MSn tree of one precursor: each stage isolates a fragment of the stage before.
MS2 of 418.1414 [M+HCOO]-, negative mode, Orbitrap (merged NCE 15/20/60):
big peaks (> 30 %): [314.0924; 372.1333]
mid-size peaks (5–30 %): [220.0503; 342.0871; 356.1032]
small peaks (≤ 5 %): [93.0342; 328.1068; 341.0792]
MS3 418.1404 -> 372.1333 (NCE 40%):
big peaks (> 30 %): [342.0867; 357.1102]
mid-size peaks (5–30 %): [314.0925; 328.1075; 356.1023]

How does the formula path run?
C23H20N3O5- -(CH2O2)-> C22H18N3O3-
{"formula": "C22H19N3O3", "smiles": "c1c(OC)c(OC)cc2ncnc(Nc3ccc(Oc4ccccc4)cc3)c12"}
